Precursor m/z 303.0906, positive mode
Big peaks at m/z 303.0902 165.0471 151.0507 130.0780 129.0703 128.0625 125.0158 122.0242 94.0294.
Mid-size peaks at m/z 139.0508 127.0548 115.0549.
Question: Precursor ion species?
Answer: [M+H]+
Question: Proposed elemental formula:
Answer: C16H15ClN2O2
Question: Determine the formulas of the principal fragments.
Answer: 165.0471 C10H10Cl+, 151.0507 C7H7N2O2+, 130.0780 C10H10+, 129.0703 C10H9+, 128.0625 C10H8+, 125.0158 C7H6Cl+, 122.0242 C6H4NO2+, 94.0294 C5H4NO+
Question: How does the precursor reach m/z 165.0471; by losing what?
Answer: C6H6N2O2
Question: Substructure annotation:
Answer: amide, benzene ring, pyridine, pyrrolidine, aryl chloride
Question: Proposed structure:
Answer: O=C(c1cccc(=O)[nH]1)N1CCCC1c1ccccc1Cl
Question: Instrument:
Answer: Bruker timsTOF Pro 2
Question: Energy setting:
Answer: stepped 20/40/60 eV
Question: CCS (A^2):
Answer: 164.1
